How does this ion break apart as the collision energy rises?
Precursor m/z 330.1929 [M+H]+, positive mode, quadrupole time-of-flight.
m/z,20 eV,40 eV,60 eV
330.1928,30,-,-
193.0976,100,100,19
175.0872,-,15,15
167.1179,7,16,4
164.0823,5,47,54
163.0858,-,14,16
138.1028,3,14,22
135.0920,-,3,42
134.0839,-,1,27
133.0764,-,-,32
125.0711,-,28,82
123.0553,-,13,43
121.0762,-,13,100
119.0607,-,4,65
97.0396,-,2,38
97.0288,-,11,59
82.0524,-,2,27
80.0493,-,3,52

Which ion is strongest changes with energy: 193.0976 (C10H13N2O2+) at the low end, 121.0762 (C7H9N2+) at the high end.
Fragments: 193.0976 C10H13N2O2+; 175.0872 C10H11N2O+; 167.1179 C9H15N2O+; 164.0823 C8H10N3O+; 163.0858 C9H11N2O+; 138.1028 C7H12N3+; 135.0920 C8H11N2+; 134.0839 C8H10N2+
Formula: C17H23N5O2
Smiles: CCc1cc(NC(=O)C2CCOC2c2nccn2CC)nc(C)n1
